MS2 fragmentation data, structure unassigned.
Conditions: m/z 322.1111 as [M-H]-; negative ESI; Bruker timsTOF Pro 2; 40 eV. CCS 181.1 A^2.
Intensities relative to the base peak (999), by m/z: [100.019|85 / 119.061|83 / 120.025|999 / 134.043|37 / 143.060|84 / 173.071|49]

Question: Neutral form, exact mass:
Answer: 323.1182
Question: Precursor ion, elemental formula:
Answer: C17H13FN5O-
Question: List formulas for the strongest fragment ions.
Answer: 143.060 C9H7N2-; 120.025 C7H3FN-; 100.019 C7H2N-
Question: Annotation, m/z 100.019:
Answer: C7H2N-
Question: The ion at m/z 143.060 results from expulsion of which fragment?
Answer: C8H6FN3O
Question: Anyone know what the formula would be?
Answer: C17H14FN5O
Question: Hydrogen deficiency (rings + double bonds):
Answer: 13
Question: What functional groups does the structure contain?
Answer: alcohol; aniline nitrogen; nitrile; benzene ring; aryl fluoride
Question: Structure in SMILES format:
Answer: N#Cc1ccc(F)cc1CNc1ccc(-n2cc(CO)nn2)cc1
